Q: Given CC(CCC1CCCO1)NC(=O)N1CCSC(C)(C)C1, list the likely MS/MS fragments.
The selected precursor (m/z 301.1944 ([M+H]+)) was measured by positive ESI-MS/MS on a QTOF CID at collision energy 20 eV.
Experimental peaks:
71.0497=3 "C4H7O+"
127.1127=16 "C8H15O+"
128.0717=3 "C6H10NO2+"
132.0853=100 "C6H14NS+"
158.0644=4 "C7H12NOS+"
170.1187=47 "C9H16NO2+"
301.1955=32 "C15H29N2O2S+"
